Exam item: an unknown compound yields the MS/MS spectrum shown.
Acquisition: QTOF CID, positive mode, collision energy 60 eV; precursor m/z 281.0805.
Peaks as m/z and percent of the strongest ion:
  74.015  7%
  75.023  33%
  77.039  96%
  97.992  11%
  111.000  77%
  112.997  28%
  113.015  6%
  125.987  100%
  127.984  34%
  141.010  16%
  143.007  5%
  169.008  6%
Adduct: [M+H]+
Neutral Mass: 280.0727
Precursor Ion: C12H14ClN4O2+
Fragments: 141.010 C7H6ClO+; 113.015 C6H6Cl+; 111.000 C6H4Cl+; 97.992 C5H3Cl+; 77.039 C6H5+; 75.023 C6H3+; 74.015 C6H2+
Diagnostic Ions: 77.039 = phenyl
Formula: C12H13ClN4O2
Rdbe: 8
Groups: amide, methoxy, benzene ring, aryl chloride
Smiles: COc1cc(C(=O)Nc2nc(C)nn2C)ccc1Cl
